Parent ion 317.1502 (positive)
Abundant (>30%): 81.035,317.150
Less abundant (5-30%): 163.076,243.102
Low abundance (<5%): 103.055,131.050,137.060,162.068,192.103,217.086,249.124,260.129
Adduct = [M+H]+
Formula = C17H20N2O4
Name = 3-[(furan-2-yl)methyl]-1-(8-methoxy-3,4-dihydro-2H-1-benzopyran-3-yl)-3-methylurea
Smiles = COc1cccc2c1OCC(NC(=O)N(C)Cc1ccco1)C2
Instrument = Bruker timsTOF Pro 2
Collision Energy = 20/40/60 eV combined
Ccs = 172.9
